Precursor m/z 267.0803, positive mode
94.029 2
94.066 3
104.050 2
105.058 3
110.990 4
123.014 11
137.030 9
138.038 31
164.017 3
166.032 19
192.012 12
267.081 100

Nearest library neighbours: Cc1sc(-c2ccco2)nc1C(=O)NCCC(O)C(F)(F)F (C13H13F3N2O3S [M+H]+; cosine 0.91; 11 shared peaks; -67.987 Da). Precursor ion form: [M+H]+. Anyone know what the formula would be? C12H14N2O3S. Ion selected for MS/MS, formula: C12H15N2O3S+. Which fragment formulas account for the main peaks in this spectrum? 192.012 C9H6NO2S+, 166.032 C8H8NOS+, 138.038 C7H8NS+, 137.030 C7H7NS+, 123.014 C6H5NS+. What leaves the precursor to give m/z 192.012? C3H9NO. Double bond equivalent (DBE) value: 7. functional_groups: amide; alcohol; furan; thiazole. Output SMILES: Cc1sc(-c2ccco2)nc1C(=O)NCCCO. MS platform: Bruker timsTOF Pro 2. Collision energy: stepped 20/40/60 eV. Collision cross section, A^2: 157.6.
